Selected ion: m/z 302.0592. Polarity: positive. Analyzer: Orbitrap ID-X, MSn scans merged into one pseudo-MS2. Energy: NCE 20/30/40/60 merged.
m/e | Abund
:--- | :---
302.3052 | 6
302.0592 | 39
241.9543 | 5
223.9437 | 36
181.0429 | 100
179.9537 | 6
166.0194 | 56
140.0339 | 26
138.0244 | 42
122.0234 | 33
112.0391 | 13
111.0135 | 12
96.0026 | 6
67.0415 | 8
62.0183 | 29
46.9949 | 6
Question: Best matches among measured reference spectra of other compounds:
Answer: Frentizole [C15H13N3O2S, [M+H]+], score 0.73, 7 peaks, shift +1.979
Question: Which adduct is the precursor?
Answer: [M+H]+
Question: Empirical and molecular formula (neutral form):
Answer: C14H11N3O3S
Question: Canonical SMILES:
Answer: COc1ccc2nc(Nc3ncccc3C(=O)O)sc2c1
